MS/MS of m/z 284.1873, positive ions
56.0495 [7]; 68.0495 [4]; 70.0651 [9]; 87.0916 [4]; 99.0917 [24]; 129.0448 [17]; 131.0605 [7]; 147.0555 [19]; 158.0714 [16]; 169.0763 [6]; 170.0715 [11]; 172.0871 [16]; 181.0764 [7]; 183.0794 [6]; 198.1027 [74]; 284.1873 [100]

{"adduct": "[M+H]+", "formula": "C16H21N5", "rdbe": "9", "smiles": "c1ccc2nc(N3CCC(N4CCNCC4)C3)cnc2c1", "instrument": "Orbitrap ID-X", "collision_energy": "NCE 20/45/60 merged"}
